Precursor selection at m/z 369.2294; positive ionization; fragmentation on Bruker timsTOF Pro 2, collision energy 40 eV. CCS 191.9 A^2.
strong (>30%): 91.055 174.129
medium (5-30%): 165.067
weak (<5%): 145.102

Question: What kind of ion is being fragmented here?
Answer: [M+H]+
Question: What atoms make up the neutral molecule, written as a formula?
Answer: C21H28N4O2
Question: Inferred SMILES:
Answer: C1CCn2nc(C(=O)N(C)C3CCN(Cc4ccccc4)CC3)c(C)c2O1
